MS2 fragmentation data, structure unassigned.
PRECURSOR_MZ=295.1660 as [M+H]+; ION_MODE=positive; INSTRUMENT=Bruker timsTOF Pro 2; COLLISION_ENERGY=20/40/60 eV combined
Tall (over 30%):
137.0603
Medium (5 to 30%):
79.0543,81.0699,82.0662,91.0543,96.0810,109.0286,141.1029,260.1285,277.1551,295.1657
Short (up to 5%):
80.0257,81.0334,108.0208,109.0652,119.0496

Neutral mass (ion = [M+H]+): 295.1660 - 1.0073 = 294.1587 Da.
A 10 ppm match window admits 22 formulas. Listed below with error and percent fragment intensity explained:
C8H22N8O2S +0.3 ppm, 39%
C15H22N2O4 +2.6 ppm, 93%
C13H24F2N2OS +3.3 ppm, 39%
C13H19FN6O -5.8 ppm, 37%
C9H23N6O3P +6.1 ppm, 41%
C15H22N2O4 accounts for the largest share of fragment intensity and is selected (+2.6 ppm, RDBE 6).
Subformula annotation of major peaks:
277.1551 C15H21N2O3+, loss of water (H2O)
260.1285 C15H18NO3+, loss of H5NO
141.1029 C7H13N2O+, loss of C8H10O3
137.0603 C8H9O2+, loss of C7H14N2O2
109.0286 C6H5O2+, loss of C9H18N2O2
96.0810 C6H10N+, loss of C9H13NO4
91.0543 C7H7+, loss of C8H16N2O4
81.0699 C6H9+, loss of C9H14N2O4
79.0543 C6H7+, loss of C9H16N2O4
Assign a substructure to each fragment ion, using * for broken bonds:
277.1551 *C1(CC(N)=O)CCCN(C(=O)c2ccoc2CCC)C1
260.1285 *C(=O)CC1(*)CCCN(C(=O)c2ccoc2CCC)C1
141.1029 *N1CCCC(*)(CC(N)=O)C1
137.0603 *C(=O)c1ccoc1CCC
Which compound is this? 2-[3-hydroxy-1-(2-propylfuran-3-carbonyl)piperidin-3-yl]acetamide, C15H22N2O4, SMILES CCCc1occc1C(=O)N1CCCC(O)(CC(N)=O)C1.
